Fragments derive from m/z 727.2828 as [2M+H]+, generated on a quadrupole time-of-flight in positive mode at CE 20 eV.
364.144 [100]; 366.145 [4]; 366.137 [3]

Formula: C16H21N5O3S
